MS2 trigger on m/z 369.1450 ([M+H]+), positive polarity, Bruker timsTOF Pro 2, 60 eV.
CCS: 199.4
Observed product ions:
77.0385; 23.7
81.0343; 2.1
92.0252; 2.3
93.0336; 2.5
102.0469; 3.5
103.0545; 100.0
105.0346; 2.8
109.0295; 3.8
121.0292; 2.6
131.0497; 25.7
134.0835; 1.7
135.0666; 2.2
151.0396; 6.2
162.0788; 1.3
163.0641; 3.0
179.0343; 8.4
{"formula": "C20H20N2O5", "smiles": "O=C(O)COc1cccc(C(=O)N2CCNC(=O)CC2c2ccccc2)c1"}
